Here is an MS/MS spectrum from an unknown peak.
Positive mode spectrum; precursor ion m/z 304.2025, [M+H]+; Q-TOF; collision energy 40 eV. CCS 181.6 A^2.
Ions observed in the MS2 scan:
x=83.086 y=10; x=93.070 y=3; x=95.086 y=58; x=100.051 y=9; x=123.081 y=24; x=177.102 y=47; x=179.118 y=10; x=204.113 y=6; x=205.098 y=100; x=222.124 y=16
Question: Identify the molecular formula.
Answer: C17H25N3O2
Question: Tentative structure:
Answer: O=C(Cc1noc(C2CC3CCC2C3)n1)NC1CCCCC1
Question: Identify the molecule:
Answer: 2-(5-{bicyclo[2.2.1]heptan-2-yl}-1,2,4-oxadiazol-3-yl)-N-cyclohexylacetamide
